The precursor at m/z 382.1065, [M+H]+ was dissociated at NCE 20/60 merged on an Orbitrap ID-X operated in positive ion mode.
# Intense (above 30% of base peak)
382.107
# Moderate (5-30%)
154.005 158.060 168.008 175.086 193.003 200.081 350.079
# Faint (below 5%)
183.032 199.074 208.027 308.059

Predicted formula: C19H16ClN5O2
What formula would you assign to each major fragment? 350.079 C18H13ClN5O+; 154.005 C7H5ClNO+
Substructures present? methoxy; aniline nitrogen; benzene ring; furan; aryl chloride
Molecular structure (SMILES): Clc1ccc(OC)c(Nc2nc(N)nc(-c3oc4ccccc4c3C)n2)c1
